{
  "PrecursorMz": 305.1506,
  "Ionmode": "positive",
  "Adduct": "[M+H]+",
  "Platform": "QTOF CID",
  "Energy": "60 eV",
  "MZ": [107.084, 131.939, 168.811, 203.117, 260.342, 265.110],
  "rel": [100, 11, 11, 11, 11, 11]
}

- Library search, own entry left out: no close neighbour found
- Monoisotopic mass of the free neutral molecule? 304.1423
- Formula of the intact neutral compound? C16H20N2O4
- Give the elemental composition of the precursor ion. C16H21N2O4+
- Which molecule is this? 2-{[5-oxo-1-(2,4,6-trimethylphenyl)pyrrolidin-3-yl]formamido}acetic acid
- Output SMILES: Cc1cc(C)c(N2CC(C(=O)NCC(=O)O)CC2=O)c(C)c1
